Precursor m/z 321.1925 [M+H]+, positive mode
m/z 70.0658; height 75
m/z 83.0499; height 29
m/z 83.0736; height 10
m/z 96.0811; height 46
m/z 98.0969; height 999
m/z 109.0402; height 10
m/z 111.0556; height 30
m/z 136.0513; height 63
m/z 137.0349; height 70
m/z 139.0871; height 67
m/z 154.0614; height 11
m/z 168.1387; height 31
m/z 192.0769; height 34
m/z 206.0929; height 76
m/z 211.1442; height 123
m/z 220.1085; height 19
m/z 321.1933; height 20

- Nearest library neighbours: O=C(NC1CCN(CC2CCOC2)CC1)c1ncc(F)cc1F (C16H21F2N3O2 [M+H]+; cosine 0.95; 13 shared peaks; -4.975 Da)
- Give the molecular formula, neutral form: C16H24N4O3
- Inferred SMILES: COc1ccc(C(=O)NC2CCN(CC3CCOC3)CC2)nn1
- What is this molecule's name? 6-methoxy-N-{1-[(oxolan-3-yl)methyl]piperidin-4-yl}pyridazine-3-carboxamide
- Which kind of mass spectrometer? Bruker timsTOF Pro 2
- Which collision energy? 40 eV
- Collision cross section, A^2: 179.8
